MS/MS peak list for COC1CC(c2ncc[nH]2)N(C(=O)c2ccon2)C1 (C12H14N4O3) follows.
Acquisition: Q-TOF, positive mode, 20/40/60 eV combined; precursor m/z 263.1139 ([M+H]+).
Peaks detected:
263.115   31
231.088   4
169.061   20
151.051   14
119.061   100
96.008   29
95.061   25
78.034   10
Ion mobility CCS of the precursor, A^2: 155.1
